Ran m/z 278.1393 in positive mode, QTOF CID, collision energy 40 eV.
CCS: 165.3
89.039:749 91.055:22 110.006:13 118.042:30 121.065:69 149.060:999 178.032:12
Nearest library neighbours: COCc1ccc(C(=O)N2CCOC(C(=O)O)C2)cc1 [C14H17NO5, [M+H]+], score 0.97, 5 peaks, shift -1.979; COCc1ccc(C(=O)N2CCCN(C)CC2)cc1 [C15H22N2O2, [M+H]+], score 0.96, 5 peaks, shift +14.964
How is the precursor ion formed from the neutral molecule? [M+H]+
Candidate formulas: C8H19N7O2S (-0.3 ppm), C15H19NO4 (+2.2 ppm), C13H16FN5O (-6.7 ppm), C10H19F4NO3 (+6.9 ppm); 16 CHNOPSFCl formulas within 10 ppm
Give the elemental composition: C15H19NO4
Peak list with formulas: 149.060 C9H9O2+, 121.065 C8H9O+, 89.039 C7H5+
Best-matching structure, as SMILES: COCc1ccc(C(=O)N2CCCC(C(=O)O)C2)cc1
